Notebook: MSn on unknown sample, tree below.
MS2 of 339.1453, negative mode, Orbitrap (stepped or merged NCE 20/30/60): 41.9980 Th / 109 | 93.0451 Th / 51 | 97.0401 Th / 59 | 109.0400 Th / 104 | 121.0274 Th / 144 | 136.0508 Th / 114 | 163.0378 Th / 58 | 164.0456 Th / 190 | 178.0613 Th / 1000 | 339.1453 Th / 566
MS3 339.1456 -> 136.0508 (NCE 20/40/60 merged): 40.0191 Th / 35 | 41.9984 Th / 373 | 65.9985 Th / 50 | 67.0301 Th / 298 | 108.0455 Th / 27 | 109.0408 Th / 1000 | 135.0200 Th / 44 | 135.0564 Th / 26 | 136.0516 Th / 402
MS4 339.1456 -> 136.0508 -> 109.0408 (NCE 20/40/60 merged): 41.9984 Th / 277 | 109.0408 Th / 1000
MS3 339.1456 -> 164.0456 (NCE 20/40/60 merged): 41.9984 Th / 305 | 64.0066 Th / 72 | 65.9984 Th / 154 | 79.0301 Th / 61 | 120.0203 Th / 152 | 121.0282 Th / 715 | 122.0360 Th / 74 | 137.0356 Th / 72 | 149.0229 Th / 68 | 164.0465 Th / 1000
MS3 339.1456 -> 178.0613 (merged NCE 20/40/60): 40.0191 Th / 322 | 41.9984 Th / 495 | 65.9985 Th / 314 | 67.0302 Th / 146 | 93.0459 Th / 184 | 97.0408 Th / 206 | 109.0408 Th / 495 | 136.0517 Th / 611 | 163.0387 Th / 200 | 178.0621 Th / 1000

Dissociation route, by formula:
C18H19N4O3- -(C12H13NO2)-> C6H6N3O- -(CHN)-> C5H5N2O-
C18H19N4O3- -(C11H13NO)-> C7H6N3O2-
C18H19N4O3- -(C10H11NO)-> C8H8N3O2-
Adduct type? [M-H]-. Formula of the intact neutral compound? C18H20N4O3. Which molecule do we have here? 2-{3,6-DIMETHYL-4-OXO-4H,5H-[1,2]OXAZOLO[5,4-D]PYRIMIDIN-5-YL}-N-[2-(4-METHYLPHENYL)ETHYL]ACETAMIDE. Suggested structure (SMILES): c12nc(C)n(CC(=O)NCCc3ccc(C)cc3)c(=O)c1c(C)no2.
